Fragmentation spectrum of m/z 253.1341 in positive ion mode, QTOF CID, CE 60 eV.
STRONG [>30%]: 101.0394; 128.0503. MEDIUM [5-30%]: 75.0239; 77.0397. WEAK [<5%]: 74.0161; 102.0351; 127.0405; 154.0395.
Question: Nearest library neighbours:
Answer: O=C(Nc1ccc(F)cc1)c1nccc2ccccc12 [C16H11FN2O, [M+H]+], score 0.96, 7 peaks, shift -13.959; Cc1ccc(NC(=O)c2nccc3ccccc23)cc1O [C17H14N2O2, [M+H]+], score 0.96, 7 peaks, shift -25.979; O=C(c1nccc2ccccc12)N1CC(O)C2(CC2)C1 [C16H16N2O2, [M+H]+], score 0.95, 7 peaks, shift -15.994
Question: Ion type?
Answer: [M+H-CH3OH]+
Question: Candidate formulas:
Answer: C12H23F3N2S (-1.3 ppm), C17H20N2O2 (+2.0 ppm), C9H24N4O4S (+4.3 ppm), C12H26FO4P (-7.9 ppm), C13H26ClFO3 (-8.5 ppm); 23 CHNOPSFCl formulas within 10 ppm
Question: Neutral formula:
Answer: C17H20N2O2
Question: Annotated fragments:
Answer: 128.0503 C9H6N+, 77.0397 C6H5+
Question: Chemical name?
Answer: N-[1-(1-methoxycyclobutyl)ethyl]isoquinoline-1-carboxamide
Question: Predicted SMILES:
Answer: COC1(C(C)NC(=O)c2nccc3ccccc23)CCC1
